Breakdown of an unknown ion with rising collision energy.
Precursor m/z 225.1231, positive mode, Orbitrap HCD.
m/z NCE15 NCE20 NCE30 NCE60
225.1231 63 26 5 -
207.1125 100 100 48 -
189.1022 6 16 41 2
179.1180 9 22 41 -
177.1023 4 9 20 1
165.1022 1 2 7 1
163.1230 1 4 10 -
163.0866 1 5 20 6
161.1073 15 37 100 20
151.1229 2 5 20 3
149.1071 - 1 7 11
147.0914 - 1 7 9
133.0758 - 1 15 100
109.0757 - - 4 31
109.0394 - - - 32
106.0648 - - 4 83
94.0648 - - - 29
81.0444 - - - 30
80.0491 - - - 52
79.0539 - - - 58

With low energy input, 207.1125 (C11H15N2O2+) is the prominent product ion; with high energy input, 133.0758 (C8H9N2+) is.
1. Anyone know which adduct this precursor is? [M+H]+
2. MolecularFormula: C11H16N2O3
3. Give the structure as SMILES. CCn1cc(C(=O)O)c(C2CCOCC2)n1
4. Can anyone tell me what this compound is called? 1-ethyl-3-(oxan-4-yl)-1H-pyrazole-4-carboxylic acid
